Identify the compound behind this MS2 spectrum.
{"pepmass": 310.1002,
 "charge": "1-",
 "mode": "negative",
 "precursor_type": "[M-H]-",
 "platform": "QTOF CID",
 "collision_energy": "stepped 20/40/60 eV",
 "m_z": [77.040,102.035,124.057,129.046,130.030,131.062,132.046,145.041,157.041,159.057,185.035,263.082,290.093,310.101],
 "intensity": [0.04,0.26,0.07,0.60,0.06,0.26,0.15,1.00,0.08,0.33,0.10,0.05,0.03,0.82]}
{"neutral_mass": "311.1070", "fragments": "159.057 C9H7N2O-; 145.041 C8H5N2O-; 131.062 C8H7N2-; 129.046 C8H5N2-; 102.035 C7H4N-", "formula": "C17H14FN3O2", "smiles": "Cc1cccc(NC(=O)Cn2ncc(=O)c3ccccc32)c1F"}
